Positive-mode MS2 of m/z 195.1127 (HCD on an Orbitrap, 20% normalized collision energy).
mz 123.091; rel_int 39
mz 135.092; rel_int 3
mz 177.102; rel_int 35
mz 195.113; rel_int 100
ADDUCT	[M+H]+
FORMULA	C10H14N2O2
SMILES	O=C(O)CCn1ncc2c1CCCC2
